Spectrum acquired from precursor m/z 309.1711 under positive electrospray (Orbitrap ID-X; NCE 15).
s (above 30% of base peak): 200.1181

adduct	[M+H]+
formula	C18H20N4O
smiles	Cc1cccnc1OCC1CCN(c2cccc(C#N)n2)CC1
